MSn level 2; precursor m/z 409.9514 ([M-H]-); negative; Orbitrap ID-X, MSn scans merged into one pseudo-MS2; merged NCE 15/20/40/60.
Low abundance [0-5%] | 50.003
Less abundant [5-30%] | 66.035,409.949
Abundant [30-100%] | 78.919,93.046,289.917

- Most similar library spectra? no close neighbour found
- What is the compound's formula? C15H15Br2N3O
- Calculated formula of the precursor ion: C15H14Br2N3O-
- Give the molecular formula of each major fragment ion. 289.917 C9H10Br2N-, 93.046 C5H5N2-, 78.919 Br-
- Do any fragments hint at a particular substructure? 78.919 = bromide
- Deduced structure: CC(C)c1cc(Br)c(NC(=O)Nc2cccnc2)c(Br)c1
